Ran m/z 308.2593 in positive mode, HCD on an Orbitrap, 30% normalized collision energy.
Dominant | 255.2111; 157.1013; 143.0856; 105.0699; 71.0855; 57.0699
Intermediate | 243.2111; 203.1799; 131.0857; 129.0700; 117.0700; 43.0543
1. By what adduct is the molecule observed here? [M+H]+
2. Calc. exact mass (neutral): 307.2511
3. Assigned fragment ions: 255.2111 C19H27+; 143.0856 C11H11+; 105.0699 C8H9+; 71.0855 C5H11+; 57.0699 C4H9+
4. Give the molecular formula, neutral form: C19H33NO2
5. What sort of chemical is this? Amines
6. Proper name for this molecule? Fingolimod
7. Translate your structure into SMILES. CCCCCCCCc1ccc(CCC(N)(CO)CO)cc1
